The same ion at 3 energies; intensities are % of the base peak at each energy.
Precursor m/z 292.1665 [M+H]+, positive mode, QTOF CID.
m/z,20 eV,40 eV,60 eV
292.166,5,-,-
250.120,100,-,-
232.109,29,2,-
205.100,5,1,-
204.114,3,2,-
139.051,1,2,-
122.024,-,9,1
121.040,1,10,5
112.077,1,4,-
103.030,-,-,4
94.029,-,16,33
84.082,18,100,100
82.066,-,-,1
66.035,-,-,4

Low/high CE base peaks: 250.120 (C12H16N3O3+) / 84.082 (C5H10N+).
Annotate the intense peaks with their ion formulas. 250.120 C12H16N3O3+; 232.109 C12H14N3O2+; 121.040 C6H5N2O+; 94.029 C5H4NO+; 84.082 C5H10N+. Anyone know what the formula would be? C15H21N3O3. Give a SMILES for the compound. CC(C)Oc1cccc(C(=O)NC2CCCCNC2=O)n1.
